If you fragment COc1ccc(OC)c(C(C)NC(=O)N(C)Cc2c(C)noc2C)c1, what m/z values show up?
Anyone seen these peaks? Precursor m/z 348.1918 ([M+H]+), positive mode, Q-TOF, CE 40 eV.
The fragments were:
tall: m/z 150.0681 [C7H8N3O+],165.0915 [C10H13O2+]
medium: m/z 105.0701 [C8H9+],110.0604 [C6H8NO+],135.0446 [C8H7O2+],135.0808 [C9H11O+]
short: m/z 79.0541 [C6H7+],103.0545 [C8H7+]
Collision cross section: 178.7
